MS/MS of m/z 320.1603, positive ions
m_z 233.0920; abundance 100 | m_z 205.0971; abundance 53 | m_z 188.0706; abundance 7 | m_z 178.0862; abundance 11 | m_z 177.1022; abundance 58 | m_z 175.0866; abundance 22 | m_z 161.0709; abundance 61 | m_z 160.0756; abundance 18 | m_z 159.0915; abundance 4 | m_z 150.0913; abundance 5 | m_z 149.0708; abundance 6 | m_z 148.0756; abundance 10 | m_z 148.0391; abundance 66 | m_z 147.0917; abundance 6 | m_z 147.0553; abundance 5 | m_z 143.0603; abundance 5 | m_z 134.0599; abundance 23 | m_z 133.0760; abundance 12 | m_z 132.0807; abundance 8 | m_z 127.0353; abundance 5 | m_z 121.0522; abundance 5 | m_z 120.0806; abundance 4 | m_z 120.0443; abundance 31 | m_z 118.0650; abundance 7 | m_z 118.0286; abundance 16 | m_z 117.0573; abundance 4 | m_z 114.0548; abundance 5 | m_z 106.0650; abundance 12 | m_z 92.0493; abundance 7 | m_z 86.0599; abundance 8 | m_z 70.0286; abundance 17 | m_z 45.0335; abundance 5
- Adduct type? [M+H]+
- Neutral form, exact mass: 319.1532
- Which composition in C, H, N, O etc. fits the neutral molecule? C16H21N3O4
- What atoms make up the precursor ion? C16H22N3O4+
- Chemotaxonomic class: Benzenoids > Benzene and substituted derivatives > Benzoic acids and derivatives
- functional_groups: amide; aniline nitrogen; benzene ring; morpholine
- Compound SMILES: Nc1cc(C(=O)N2CCOCC2)cc(C(=O)N2CCOCC2)c1
- MS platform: Orbitrap ID-X
- Energy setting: 60% (normalized)
